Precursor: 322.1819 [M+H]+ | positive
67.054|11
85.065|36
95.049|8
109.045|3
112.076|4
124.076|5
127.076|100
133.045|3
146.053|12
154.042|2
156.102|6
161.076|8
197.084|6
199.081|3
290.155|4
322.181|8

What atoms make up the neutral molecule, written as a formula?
C18H24FNO3
Which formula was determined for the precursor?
C18H25FNO3+
Any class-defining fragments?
109.045 = fluorobenzyl
Inferred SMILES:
COCCC1(C(=O)NCC2CCOC2c2ccc(F)cc2)CC1
Which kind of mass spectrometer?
Bruker timsTOF Pro 2
Collision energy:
20/40/60 eV combined
CCS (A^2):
176.8
